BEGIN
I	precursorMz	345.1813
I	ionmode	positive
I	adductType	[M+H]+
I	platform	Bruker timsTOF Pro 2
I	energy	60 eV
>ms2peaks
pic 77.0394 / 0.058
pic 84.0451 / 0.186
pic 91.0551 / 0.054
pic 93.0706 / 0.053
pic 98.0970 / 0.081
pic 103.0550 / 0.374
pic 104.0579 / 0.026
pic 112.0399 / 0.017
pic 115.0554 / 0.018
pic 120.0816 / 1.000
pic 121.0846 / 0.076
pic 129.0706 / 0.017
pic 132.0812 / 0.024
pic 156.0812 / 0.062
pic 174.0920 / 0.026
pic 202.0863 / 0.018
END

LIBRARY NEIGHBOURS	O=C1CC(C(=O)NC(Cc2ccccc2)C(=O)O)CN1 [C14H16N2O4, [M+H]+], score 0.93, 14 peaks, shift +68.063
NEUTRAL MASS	344.1736
FORMULA	C19H24N2O4
PRECURSOR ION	C19H25N2O4+
SMILES	O=C(NC(Cc1ccccc1)C(=O)O)C1CC(=O)N(C2CCCC2)C1
